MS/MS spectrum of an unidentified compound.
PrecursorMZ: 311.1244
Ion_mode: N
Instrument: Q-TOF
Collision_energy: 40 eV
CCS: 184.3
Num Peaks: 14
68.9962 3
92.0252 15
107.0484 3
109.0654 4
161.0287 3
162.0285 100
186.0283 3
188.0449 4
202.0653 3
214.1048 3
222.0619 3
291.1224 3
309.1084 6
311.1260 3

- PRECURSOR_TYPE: [M-H]-
- What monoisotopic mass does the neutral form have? 312.1310
- Which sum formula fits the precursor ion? C13H14F3N6-
- Write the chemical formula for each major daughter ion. 188.0449 C7H5F3N3-; 162.0285 C5H3F3N3-; 92.0252 C4H2N3-
- Fragment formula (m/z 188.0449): C7H5F3N3-
- Mass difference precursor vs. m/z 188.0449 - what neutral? C6H9N3
- Empirical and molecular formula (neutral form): C13H15F3N6
- Count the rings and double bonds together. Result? 8
- Present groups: aniline nitrogen; pyrimidine; trifluoromethyl
- Please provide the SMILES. CCc1nnc2n1CC(Nc1nccc(C(F)(F)F)n1)CC2
